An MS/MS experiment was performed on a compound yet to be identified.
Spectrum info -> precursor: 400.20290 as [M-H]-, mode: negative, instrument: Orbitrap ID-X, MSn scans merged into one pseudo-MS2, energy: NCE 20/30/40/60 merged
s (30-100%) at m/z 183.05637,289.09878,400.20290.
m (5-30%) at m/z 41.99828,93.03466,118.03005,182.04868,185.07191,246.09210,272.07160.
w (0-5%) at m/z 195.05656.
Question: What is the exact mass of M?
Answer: 401.2103
Question: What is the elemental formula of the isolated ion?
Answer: C25H26N3O2-
Question: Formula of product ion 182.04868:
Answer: C11H6N2O-
Question: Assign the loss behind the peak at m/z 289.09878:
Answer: C7H13N
Question: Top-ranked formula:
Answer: C25H27N3O2
Question: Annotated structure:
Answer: Cc1nc2ccccc2cc1C(=O)NC1CC2(CCN(C)CC2)Oc2ccccc21
